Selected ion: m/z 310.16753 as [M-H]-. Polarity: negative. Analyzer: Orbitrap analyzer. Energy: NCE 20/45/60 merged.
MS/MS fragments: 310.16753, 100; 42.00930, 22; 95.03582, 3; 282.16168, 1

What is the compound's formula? C17H21N5O
Deduce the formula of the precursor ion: C17H20N5O-
Seeing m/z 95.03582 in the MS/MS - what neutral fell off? C14H17NO
Structure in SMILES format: O=C(N1CCC(c2nn[nH]n2)C1)C1(c2ccccc2)CCCC1
